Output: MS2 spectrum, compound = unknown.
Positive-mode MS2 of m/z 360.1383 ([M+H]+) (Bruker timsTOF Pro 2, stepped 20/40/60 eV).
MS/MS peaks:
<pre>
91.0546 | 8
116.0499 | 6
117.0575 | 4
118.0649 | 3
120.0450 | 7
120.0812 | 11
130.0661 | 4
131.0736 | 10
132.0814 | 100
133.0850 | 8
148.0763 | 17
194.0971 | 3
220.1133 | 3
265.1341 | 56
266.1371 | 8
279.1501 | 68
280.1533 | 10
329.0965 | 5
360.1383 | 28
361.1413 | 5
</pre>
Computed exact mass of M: 359.1304
Which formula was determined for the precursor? C18H22N3O3S+
Neutral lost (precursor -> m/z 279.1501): H3NO2S
Based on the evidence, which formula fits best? C18H21N3O3S
Key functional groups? amide; aniline nitrogen; sulfonamide; benzene ring
Structure, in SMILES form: c1cc(S(N)(=O)=O)cc2c1CCCN2Cc1ccc(C(=O)NC)cc1
Annotated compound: N-methyl-4-[(7-sulfamoyl-1,2,3,4-tetrahydroquinolin-1-yl)methyl]benzamide
